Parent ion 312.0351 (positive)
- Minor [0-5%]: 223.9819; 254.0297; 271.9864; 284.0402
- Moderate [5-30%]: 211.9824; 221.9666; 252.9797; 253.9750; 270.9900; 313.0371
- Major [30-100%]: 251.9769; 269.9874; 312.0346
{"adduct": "[M+H]+", "formula": "C12H14BrN3O2", "smiles": "CC(C)OCC(=O)Nc1cc(Br)c2cc[nH]c2n1", "name": "N-{4-bromo-1H-pyrrolo[2,3-b]pyridin-6-yl}-2-(propan-2-yloxy)acetamide", "instrument": "Bruker timsTOF Pro 2", "collision_energy": "20 eV", "ccs": "164.3"}
